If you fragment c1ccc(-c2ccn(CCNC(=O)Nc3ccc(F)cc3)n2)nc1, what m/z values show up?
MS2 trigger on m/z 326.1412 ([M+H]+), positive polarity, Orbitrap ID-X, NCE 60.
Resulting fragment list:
> [44.049,999] C2H6N+
> [70.029,165] C3H4NO+
> [110.040,170] C6H5FN+
> [146.071,996] C8H8N3+
> [158.071,261] C9H8N3+
> [172.087,162] C10H10N3+
> [181.077,627] C9H10FN2O+
> [215.093,953] C11H11N4O+
